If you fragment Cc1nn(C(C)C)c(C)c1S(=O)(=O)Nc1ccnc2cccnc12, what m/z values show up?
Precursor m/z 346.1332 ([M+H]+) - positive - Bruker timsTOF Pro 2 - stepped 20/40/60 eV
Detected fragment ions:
above 30% of base peak	208.018 [C8H6N3O2S+]	346.134 [C16H20N5O2S+]	159.023 [C5H7N2O2S+]	139.123 [C8H15N2+]	144.056 [C8H6N3+]
5-30%	201.069 [C8H13N2O2S+]	97.076 [C5H9N2+]	117.045	146.071 [C8H8N3+]	210.015
below 5%	111.055	95.060 [C5H7N2+]
CCS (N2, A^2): 184.1
